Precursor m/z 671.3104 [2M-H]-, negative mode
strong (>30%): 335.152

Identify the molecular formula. C19H20N4O2. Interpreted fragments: 335.152 C19H19N4O2-. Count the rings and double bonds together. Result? 12. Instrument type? Bruker timsTOF Pro 2. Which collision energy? 40 eV. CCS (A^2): 256.0.
